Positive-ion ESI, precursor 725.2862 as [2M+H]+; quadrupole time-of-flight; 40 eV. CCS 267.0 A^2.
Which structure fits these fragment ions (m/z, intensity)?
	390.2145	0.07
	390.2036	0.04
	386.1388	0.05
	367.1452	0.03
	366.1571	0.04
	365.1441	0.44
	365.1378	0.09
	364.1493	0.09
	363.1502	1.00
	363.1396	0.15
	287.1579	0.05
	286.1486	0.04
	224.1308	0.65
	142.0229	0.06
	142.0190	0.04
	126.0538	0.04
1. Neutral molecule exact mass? 362.1397
2. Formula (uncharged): C19H23ClN2O3
3. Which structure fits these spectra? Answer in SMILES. C12CCCCC1N(C(=O)C1CC(=O)N(c3ccc(Cl)cc3)C1)CCO2
